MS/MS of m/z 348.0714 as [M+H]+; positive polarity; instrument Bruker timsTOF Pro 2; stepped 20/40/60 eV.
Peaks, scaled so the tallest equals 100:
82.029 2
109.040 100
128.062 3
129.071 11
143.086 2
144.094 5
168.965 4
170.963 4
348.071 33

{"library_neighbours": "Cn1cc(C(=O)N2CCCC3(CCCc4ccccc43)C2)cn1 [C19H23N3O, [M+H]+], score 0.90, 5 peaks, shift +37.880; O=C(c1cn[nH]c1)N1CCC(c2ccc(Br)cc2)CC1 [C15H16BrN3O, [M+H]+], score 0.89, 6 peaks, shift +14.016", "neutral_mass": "347.0633", "formula": "C16H18BrN3O", "smiles": "Cn1cc(C(=O)N2CCC(c3ccccc3Br)CC2)cn1"}
